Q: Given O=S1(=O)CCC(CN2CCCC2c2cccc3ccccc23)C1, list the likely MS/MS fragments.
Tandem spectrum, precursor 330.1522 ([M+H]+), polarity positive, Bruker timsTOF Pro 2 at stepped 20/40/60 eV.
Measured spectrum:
115.055 2
133.033 8
141.071 9
152.063 2
153.070 8
155.086 7
162.059 5
165.071 42
166.078 39
179.086 3
181.102 38
188.075 14
330.154 100
Ion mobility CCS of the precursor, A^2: 173.1
